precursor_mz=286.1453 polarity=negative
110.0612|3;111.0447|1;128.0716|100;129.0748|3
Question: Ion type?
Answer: [M-H]-
Question: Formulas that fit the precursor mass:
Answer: C17H21NO3 (+1.5 ppm), C7H22FN7O2S (-4.9 ppm), C15H18FN5 (-7.1 ppm); 15 CHNOPSFCl formulas within 10 ppm
Question: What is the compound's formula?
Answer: C17H21NO3
Question: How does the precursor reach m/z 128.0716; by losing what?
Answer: C11H10O
Question: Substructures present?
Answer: carboxylic acid, amide, benzene ring
Question: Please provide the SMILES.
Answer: C=CC(CC(=O)NC1CCCC1C(=O)O)c1ccccc1
Question: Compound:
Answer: rac-(1R,2S)-2-(3-phenylpent-4-enamido)cyclopentane-1-carboxylic acid
Question: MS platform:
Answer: Bruker timsTOF Pro 2
Question: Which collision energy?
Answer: 40 eV
Question: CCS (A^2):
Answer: 173.2
